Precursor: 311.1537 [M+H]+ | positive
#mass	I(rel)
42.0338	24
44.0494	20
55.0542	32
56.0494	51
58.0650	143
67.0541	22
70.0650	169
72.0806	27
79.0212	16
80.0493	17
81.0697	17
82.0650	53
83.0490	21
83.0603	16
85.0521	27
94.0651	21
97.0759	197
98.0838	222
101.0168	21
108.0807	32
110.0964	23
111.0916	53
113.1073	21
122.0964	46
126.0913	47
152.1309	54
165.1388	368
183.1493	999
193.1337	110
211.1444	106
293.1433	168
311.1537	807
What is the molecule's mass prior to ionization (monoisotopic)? 310.1463
Possible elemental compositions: C14H22N4O2S (+0.2 ppm), C12H24FN2O4P (+2.1 ppm), C9H17F3N8O (-4.3 ppm); 13 CHNOPSFCl formulas within 5 ppm
Which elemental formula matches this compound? C14H22N4O2S
Key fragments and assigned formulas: 293.1433 C14H21N4OS+, 193.1337 C11H17N2O+, 183.1493 C10H19N2O+, 165.1388 C10H17N2+, 98.0838 C5H10N2+, 97.0759 C5H9N2+, 70.0650 C4H8N+, 58.0650 C3H8N+
Molecular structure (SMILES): C1CC1C(O)CN1CCN(CC(=O)Nc2nccs2)CC1
Which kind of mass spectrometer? Orbitrap ID-X
Energy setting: NCE 20/30/60 merged
